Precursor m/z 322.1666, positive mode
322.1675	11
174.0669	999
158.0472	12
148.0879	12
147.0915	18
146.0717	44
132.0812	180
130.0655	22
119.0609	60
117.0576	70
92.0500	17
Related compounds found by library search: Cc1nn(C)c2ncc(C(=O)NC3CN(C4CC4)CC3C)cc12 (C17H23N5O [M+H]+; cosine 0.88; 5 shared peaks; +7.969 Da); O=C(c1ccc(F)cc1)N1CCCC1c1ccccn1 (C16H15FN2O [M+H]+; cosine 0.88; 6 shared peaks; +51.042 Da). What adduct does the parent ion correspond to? [M+H]+. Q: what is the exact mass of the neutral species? 321.1590. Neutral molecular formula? C18H19N5O. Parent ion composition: C18H20N5O+. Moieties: amide; primary amine; pyridine; pyrrolidine; imidazole. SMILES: NCc1ccc2nc(C(=O)N3CCCC3c3ccccn3)cn2c1. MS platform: Bruker timsTOF Pro 2. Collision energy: 40 eV. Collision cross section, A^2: 176.3.
